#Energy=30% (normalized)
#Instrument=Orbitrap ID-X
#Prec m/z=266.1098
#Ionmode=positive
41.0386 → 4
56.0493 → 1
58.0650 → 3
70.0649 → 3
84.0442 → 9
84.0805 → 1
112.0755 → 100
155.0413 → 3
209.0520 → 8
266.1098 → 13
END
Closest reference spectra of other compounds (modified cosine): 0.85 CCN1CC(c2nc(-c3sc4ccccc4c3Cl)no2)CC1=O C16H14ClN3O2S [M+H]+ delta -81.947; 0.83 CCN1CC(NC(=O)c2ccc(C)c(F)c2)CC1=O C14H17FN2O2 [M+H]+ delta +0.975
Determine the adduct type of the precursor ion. [M+H]+
What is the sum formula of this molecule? C13H13F2N3O
Main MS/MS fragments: 209.0520 C10H7F2N2O+; 155.0413 C7H5F2N2+; 112.0755 C6H10NO+; 84.0442 C4H6NO+; 70.0649 C4H8N+; 41.0386 C3H5+
Structure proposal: O=C(CCn1cnc2cc(F)c(F)cc21)NC1CC1
